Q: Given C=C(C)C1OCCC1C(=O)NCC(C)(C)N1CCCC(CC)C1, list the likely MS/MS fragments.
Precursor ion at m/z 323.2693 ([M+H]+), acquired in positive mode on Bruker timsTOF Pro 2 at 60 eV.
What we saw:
strong (>30%): 114.128 95.086
medium (5-30%): 72.081 93.071 77.040 91.055 79.055 113.096 67.055 69.035 97.066 124.113
